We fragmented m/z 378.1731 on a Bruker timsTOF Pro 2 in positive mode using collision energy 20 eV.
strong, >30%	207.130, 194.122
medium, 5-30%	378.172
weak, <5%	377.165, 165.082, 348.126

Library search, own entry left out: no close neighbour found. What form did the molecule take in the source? [M+H]+. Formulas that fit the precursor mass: C21H20FN5O (+1.7 ppm), C13H21F6N5O (+2.1 ppm), C12H27Cl2F2N7 (-3.9 ppm), C18H26F3NO2S (+5.8 ppm), C14H29F2NO6S (-6.7 ppm); 75 CHNOPSFCl formulas within 10 ppm. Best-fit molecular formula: C21H20FN5O. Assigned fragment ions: 377.165 C21H20FN5O+; 207.130 C12H16FN2+; 194.122 C11H15FN2+. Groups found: aniline nitrogen; nitrile; benzene ring; aryl fluoride. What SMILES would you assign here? CCCN1CCN(Cc2nnc(-c3ccc(C#N)cc3)o2)c2cc(F)ccc21.
